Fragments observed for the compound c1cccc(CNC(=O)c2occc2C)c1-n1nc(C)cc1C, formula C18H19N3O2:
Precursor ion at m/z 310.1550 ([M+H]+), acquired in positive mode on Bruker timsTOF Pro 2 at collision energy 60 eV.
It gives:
143.073:100 169.077:74[C11H9N2+] 115.055:64 167.073:60[C12H9N+] 170.083:46[C11H10N2+] 129.058:46 109.029:37[C6H5O2+] 117.058:37[C8H7N+] 185.108:26[C12H13N2+] 91.055:26[C7H7+] 141.070:26 130.065:26 127.055:24 117.071:22 183.092:22[C12H11N2+] 118.065:21[C8H8N+] 128.050:16 184.099:15[C12H12N2+] 155.061:14[C10H7N2+]
Collision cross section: 171.8
